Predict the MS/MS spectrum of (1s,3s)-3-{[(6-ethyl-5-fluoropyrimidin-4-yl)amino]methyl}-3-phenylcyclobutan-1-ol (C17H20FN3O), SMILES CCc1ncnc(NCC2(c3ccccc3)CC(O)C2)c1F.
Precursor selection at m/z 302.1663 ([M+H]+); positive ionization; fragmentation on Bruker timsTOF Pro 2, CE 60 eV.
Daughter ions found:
strong (>30%): 127.055 [C10H7+] 128.062 [C5H7FN3+] 142.078 [C6H9FN3+]
medium (5-30%): 77.039 [C6H5+] 91.055 [C7H7+] 100.044 103.054 [C8H7+] 115.055 [C9H7+]
weak (<5%): 105.070 [C8H9+] 115.067 126.059 [C6H7FN2+]
Collision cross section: 173.7
